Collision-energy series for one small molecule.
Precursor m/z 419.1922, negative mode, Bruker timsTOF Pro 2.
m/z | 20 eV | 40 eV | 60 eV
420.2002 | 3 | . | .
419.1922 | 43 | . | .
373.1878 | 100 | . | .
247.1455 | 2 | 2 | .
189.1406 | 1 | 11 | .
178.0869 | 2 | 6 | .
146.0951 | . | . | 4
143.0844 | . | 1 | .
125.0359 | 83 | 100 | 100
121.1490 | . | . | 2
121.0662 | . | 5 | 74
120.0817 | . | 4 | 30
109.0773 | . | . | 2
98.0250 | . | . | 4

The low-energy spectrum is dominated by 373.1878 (C19H25N4O4-), the high-energy spectrum by 125.0359 (C5H5N2O2-).
ADDUCT	[M+HCOO]-
FRAGMENTS	373.1878 C19H25N4O4-; 189.1406 C12H17N2-; 125.0359 C5H5N2O2-; 121.0662 C8H9O-; 120.0817 C8H10N-
FORMULA	C19H26N4O4
SMILES	Cc1cc(C)cc(OCC(=O)N2CCN(C(=O)C3(NC(N)=O)CC3)CC2)c1
